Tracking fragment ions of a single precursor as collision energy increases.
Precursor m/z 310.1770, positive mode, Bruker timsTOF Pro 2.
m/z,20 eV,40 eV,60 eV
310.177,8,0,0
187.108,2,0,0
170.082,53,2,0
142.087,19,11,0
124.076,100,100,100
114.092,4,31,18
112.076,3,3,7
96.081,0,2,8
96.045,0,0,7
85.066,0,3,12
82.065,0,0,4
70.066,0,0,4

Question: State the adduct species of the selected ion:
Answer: [M+H]+
Question: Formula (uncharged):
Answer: C15H23N3O4
Question: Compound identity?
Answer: N-[(2-ethyl-4-methyl-1,3-oxazol-5-yl)methyl]-2-(3-hydroxy-2-oxoazepan-1-yl)acetamide
Question: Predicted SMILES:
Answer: OC1CCCCN(CC(=O)NCc2oc(CC)nc2C)C1=O
